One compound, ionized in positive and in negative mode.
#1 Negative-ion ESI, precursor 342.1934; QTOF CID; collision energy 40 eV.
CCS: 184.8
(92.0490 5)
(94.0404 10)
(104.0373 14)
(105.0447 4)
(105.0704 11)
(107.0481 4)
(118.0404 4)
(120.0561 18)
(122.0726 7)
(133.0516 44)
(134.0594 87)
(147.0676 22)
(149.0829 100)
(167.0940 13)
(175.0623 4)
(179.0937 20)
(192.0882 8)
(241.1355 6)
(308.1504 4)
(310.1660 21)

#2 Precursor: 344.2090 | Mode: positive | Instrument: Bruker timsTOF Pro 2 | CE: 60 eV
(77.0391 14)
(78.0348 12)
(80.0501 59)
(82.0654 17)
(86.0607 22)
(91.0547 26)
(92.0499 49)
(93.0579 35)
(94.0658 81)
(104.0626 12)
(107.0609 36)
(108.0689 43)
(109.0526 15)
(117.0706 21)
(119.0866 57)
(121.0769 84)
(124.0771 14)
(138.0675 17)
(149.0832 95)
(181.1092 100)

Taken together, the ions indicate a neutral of 343.2007 from 342.1934 as [M-H]-; 343.2017 from 344.2090 as [M+H]+.
FORMULA	C18H25N5O2
FRAGMENTS	from the [M-H]- precursor, 310.1660 C17H20N5O-, 179.0937 C8H11N4O-, 149.0829 C7H9N4-, 147.0676 C7H7N4-, 133.0516 C6H5N4-
SMILES	COC1CN(CC(=O)NCCc2ccccc2C)CC1c1c[nH]nn1
NAME	2-[(3S,4S)-3-methoxy-4-(1H-1,2,3-triazol-4-yl)pyrrolidin-1-yl]-N-[2-(2-methylphenyl)ethyl]acetamide
